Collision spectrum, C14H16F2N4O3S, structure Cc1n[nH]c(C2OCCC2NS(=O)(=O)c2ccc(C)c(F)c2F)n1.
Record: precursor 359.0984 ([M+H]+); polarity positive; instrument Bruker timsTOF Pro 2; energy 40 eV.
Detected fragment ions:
97.064 45
123.075 19
124.087 100 C6H10N3+
137.083 27 C6H9N4+
138.090 52
149.082 86 C7H9N4+
150.090 43
152.082 23 C7H10N3O+
Collision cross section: 175.5
